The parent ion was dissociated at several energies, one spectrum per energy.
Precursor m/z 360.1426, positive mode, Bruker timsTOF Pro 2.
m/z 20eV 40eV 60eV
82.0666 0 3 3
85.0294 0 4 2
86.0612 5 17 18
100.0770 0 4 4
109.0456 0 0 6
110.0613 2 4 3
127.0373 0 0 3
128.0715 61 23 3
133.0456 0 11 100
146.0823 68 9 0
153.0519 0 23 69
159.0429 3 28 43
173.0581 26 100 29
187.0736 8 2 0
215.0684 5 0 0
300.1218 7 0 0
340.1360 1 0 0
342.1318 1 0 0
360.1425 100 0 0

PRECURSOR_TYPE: [M+H]+. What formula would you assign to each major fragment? 173.0581 C9H8F3+, 146.0823 C6H12NO3+, 128.0715 C6H10NO2+, 86.0612 C4H8NO+. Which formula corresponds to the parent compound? C17H20F3NO4. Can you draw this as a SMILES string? CC(CC(=O)N1CCOC(CC(=O)O)C1)c1ccc(C(F)(F)F)cc1.
